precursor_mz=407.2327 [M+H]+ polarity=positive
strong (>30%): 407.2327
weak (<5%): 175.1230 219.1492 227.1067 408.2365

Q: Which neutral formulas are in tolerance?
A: C25H30N2O3 (-0.5 ppm), C17H32ClFN6O2 (-1.2 ppm), C19H35ClN2O5 (+4.9 ppm); 33 CHNOPSFCl formulas within 5 ppm
Q: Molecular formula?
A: C25H30N2O3
Q: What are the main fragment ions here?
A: 219.1492 C13H19N2O+
Q: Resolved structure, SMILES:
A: OC(COc1ccc2oc3c(c2c1)CCCC3)CN1CCN(c2ccccc2)CC1
Q: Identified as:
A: 1-(4-phenyl-1-piperazinyl)-3-(6,7,8,9-tetrahydrodibenzo[b,d]furan-2-yloxy)-2-propanol
Q: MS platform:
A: Orbitrap ID-X
Q: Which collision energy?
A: 20% (normalized)
